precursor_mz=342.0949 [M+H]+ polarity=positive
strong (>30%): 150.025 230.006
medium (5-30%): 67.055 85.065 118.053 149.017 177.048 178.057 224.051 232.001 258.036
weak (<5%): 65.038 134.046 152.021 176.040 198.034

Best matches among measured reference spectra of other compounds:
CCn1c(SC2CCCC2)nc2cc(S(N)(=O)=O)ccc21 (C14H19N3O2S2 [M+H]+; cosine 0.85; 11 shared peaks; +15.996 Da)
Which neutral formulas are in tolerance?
C14H19N3O3S2 (+2.5 ppm), C12H21FNO5PS (+4.1 ppm), C12H16FN7S2 (-4.8 ppm); 80 CHNOPSFCl formulas within 10 ppm
State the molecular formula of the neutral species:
C14H19N3O3S2
Formula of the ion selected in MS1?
C14H20N3O3S2+
Sum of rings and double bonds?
7
Structure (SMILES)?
CCn1c(SCC2CCCO2)nc2cc(S(N)(=O)=O)ccc21
Which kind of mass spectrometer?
Bruker timsTOF Pro 2
CE:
60 eV
Collision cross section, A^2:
180.3
